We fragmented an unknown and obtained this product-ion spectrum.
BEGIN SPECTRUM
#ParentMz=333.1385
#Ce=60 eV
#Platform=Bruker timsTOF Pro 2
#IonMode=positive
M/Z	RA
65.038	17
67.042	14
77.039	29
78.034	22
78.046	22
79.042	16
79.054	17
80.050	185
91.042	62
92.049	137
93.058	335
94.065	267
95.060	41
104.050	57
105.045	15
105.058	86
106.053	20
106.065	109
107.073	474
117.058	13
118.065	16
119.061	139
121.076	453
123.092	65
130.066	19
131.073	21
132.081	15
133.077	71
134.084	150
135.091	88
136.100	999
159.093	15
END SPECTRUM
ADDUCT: [M+H]+
FORMULA: C16H20N4O2S
SMILES: CN(C)c1cc(CN2CCc3ccc(S(N)(=O)=O)cc32)ccn1
